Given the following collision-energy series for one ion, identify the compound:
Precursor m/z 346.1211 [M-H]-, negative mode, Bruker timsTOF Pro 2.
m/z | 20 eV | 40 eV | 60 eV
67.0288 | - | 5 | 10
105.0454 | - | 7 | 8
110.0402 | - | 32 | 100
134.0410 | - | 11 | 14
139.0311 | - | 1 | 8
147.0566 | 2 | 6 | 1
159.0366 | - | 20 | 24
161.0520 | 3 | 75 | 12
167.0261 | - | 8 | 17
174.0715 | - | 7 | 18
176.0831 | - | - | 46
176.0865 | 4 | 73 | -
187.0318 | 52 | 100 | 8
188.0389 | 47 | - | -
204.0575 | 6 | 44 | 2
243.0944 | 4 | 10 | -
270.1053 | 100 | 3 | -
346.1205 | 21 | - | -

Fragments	270.1053 C15H13FN3O-, 204.0575 C10H7FN3O-, 187.0318 C10H4FN2O-, 176.0831 C9H10N3O-, 161.0520 C9H6FN2-, 159.0366 C9H4FN2-, 67.0288 C3H3N2-
Formula	C17H18FN3O4
Smiles	C1CCC(COC)(C(=O)O)N1C(=O)c1cncn1-c1ccc(F)cc1
